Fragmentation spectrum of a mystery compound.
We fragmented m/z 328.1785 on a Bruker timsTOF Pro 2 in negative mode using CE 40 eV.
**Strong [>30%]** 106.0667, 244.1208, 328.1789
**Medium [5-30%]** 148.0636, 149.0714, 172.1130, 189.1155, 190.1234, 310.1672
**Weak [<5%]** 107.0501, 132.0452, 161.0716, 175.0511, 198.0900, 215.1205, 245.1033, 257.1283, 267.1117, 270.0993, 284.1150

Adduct [M-H]- -> M = 328.1785 + 1.0073 = 329.1858 Da
26 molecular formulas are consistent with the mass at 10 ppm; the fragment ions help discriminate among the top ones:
C9H25ClFN9O +1.0 ppm, 67%
C14H24FN5O3 -1.6 ppm, 71%
C17H23N5O2 +1.8 ppm, 75%
C15H28N3O3P -3.2 ppm, 50%
C12H24ClN9 +4.4 ppm, 50%
Consensus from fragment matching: C17H23N5O2 (+1.8 ppm error, RDBE 9).
Going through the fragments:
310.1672 C17H20N5O-, loss of water (H2O)
244.1208 C12H14N5O-, loss of C5H8O
190.1234 C12H16NO-, loss of C5H6N4O
189.1155 C10H13N4-, loss of C7H9NO2
172.1130 C12H14N-, loss of C5H8N4O2
149.0714 C8H9N2O-, loss of C9H13N3O
106.0667 C7H8N-, loss of C10H14N4O2
Explained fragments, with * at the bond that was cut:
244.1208 *Nc1ccc(C(=O)NCc2cnn(C)n2)cc1C
190.1234 *c1ccc(NC(=O)CC(C)C)c(C)c1
149.0714 *NC(=O)c1ccc(N*)c(C)c1
106.0667 *Nc1ccc(*)cc1C
Confirmed: Cc1cc(C(=O)NCc2cnn(C)n2)ccc1NC(=O)CC(C)C (C17H23N5O2).
